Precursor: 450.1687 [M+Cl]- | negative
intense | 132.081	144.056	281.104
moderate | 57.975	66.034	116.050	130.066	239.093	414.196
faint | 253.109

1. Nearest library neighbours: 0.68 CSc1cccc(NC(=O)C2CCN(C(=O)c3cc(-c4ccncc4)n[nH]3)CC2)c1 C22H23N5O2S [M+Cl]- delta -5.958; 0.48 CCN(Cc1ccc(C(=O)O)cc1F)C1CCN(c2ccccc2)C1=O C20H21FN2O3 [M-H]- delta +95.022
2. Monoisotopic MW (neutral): 415.2008
3. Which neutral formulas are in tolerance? C17H30N5O5P (+2.0 ppm), C24H25N5O2 (-3.7 ppm), C12H31ClN9O3P (+4.1 ppm); 44 CHNOPSFCl formulas within 5 ppm
4. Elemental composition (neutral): C24H25N5O2
5. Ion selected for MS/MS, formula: C24H25ClN5O2-
6. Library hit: 2-METHYL-1-{1-[5-(PYRIDIN-4-YL)-1H-PYRAZOLE-3-CARBONYL]PIPERIDINE-4-CARBONYL}-2,3-DIHYDRO-1H-INDOLE
7. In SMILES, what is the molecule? CC1Cc2ccccc2N1C(=O)C1CCN(C(=O)c2cc(-c3ccncc3)n[nH]2)CC1
8. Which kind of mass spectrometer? Orbitrap ID-X
9. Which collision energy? NCE 60%
